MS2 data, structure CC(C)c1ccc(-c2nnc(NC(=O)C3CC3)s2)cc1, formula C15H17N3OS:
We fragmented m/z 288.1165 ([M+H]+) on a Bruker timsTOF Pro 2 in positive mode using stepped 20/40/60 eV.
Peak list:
over 30% | 220.0908 [C11H14N3S+] 288.1173 [C15H18N3OS+]
5 to 30% | 130.0661 146.0966 178.0493 204.0599 [C10H10N3S+] 205.0670
up to 5% | 75.0027 104.0518 136.0230 177.0369
Ion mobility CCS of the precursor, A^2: 171.9
